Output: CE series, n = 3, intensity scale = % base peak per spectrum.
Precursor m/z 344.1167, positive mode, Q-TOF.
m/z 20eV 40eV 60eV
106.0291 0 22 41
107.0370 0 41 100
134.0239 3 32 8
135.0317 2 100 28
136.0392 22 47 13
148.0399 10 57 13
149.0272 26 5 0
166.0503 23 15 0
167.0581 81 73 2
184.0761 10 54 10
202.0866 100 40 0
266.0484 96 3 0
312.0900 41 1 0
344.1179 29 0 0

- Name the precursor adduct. [M+H]+
- Fragment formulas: 312.0900 C14H18NO5S+, 266.0484 C12H12NO4S+, 167.0581 C8H9NO3+, 166.0503 C8H8NO3+, 149.0272 C5H9O3S+, 148.0399 C8H6NO2+, 136.0392 C7H6NO2+, 135.0317 C7H5NO2+
- Formula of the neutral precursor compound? C15H21NO6S
- SMILES: CCOC(CS(=O)(=O)Nc1c(O)cccc1C(=O)OC)C1CC1
